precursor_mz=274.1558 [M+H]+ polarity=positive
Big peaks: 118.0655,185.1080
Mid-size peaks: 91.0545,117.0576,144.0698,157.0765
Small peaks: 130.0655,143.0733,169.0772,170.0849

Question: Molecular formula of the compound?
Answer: C15H19N3O2
Question: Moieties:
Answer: amide; methoxy; benzene ring; imidazole
Question: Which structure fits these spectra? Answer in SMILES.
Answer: c1ccc(-c2c[nH]c(C(CC)NC(=O)COC)n2)cc1
Question: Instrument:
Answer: Bruker timsTOF Pro 2
Question: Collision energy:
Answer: 40 eV
Question: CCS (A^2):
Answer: 168.0
